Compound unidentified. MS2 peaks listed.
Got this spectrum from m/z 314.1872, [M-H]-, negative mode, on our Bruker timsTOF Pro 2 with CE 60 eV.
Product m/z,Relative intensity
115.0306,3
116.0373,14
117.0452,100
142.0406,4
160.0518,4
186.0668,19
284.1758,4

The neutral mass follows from [M-H]- as 314.1872 + 1.0073 = 315.1945 Da.
18 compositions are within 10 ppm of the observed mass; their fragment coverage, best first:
C18H25N3O2 -0.6 ppm, 100%
C14H21N9 +7.9 ppm, 95%
C16H24F3N3 +7.1 ppm, 93%
m/z 284.1758: C17H22N3O- (C18H25N3O2); unassigned (C14H21N9).
Fragment-based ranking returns C18H25N3O2; error = -0.6 ppm, RDBE = 8.
Main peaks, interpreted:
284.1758 C17H22N3O-, loss of formaldehyde (CH2O)
186.0668 C10H8N3O-, loss of C8H16O
160.0518 C8H6N3O-, loss of C10H18O
142.0406 C8H4N3-, loss of C10H20O2
117.0452 C7H5N2-, loss of C11H19NO2
116.0373 C7H4N2-, loss of C11H20NO2
With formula C18H25N3O2, the structure that explains the spectrum is CC(CC1CCCCC1)NC(=O)c1cccc2[nH]c(CO)nc12.
